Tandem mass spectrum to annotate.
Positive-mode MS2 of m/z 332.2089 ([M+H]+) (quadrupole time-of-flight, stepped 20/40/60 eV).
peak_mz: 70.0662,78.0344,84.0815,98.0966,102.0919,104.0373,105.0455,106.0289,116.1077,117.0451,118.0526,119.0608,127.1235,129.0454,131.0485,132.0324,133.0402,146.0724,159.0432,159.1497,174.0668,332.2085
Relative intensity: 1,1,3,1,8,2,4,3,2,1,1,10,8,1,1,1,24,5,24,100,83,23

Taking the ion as [M+H]+, the neutral mass is 332.2089 - 1.0073 = 331.2016 Da.
Tolerance 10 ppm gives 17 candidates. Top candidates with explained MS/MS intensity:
C14H26FN5O3 -1.0 ppm, 44%
C17H25N5O2 +2.4 ppm, 97%
C15H30N3O3P -2.6 ppm, 44%
C16H30ClN3O2 -3.1 ppm, 42%
C12H25F4N5O +6.3 ppm, 50%
Selected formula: C17H25N5O2 (error +2.4 ppm, RDBE 8).
Reading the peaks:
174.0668 C9H8N3O+, loss of C8H18N2O
159.1497 C8H19N2O+, loss of C9H7N3O
146.0724 C8H8N3+, loss of C9H18N2O2
133.0402 C7H5N2O+, loss of C10H21N3O
127.1235 C7H15N2+, loss of C10H11N3O2
119.0608 C7H7N2+, loss of C10H19N3O2
102.0919 C5H12NO+, loss of C12H14N4O
Cleavage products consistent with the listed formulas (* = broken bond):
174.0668 *C(=O)c1c[nH]cc1-c1cnn(C)c1
159.1497 *N1CCN(CCOC)C(C)C1
146.0724 *c1c[nH]cc1-c1cnn(C)c1
127.1235 *CCN1CCN(*)CC1C
Pretty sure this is COCCN1CCN(C(=O)c2c[nH]cc2-c2cnn(C)c2)CC1C - formula checks out as C17H25N5O2.
